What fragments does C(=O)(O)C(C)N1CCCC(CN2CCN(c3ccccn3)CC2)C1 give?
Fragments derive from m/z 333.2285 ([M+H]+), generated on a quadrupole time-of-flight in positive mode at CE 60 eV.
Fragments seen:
78.0340	34
80.0499	3
82.0651	10
88.0757	44
94.0654	9
95.0606	5
97.0890	3
105.0450	3
107.0604	3
116.0707	32
119.0604	13
121.0763	100
124.1134	5
132.0684	7
133.0762	3
142.1237	2
145.0765	4
147.0919	47
149.1068	3
170.1175	7
